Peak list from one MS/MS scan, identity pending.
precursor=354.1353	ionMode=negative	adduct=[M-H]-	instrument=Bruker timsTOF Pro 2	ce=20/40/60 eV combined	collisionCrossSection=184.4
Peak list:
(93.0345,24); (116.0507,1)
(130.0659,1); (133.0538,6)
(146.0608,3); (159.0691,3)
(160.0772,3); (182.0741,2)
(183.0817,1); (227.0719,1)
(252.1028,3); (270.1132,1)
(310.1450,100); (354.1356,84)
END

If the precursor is [M-H]-, then M = 354.1353 + 1.0073 = 355.1426 Da.
How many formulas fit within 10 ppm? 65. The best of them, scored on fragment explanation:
C20H21NO5 +1.7 ppm, 100%
C14H22N5O4P +4.6 ppm, 100%
C18H18FN5O2 -5.3 ppm, 100%
C13H18FN7O4 +6.0 ppm, 100%
Coverage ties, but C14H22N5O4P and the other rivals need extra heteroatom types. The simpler C20H21NO5 is right (+1.7 ppm; RDBE 11).
The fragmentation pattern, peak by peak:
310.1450 C19H20NO3-, loss of carbon dioxide (CO2)
159.0691 C10H9NO-, loss of C10H11O4
146.0608 C9H8NO-, loss of C11H12O4
133.0538 C8H7NO-, loss of C12H13O4
93.0345 C6H5O-, loss of C14H15NO4
Fragments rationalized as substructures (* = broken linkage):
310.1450 *CC1COCCN1C(=O)c1ccc(COc2ccccc2)cc1
93.0345 *Oc1ccccc1
The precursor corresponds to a C20H21NO5 species with structure O=C(O)CC1COCCN1C(=O)c1ccc(COc2ccccc2)cc1.
Spatial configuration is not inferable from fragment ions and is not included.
